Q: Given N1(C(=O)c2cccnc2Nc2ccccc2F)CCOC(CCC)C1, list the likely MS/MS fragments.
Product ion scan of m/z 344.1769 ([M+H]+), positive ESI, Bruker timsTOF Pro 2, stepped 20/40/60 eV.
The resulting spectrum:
130.123 21 C7H16NO+
140.050 75
167.061 110
186.060 32 C11H7FN2+
187.067 27 C11H8FN2+
195.056 43
215.063 999 C12H8FN2O+
344.178 429 C19H23FN3O2+
CCS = 186.3
